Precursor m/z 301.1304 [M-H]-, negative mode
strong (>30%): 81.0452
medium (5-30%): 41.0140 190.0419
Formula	C15H18N4O3
Rdbe	9
Smiles	COc1ccccc1CNC(=O)Cn1c(N)nc(C)cc1=O
Name	2-(2-AMINO-4-METHYL-6-OXO-1,6-DIHYDROPYRIMIDIN-1-YL)-N-[(2-METHOXYPHENYL)METHYL]ACETAMIDE
Instrument	Orbitrap ID-X
Collision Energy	NCE 60
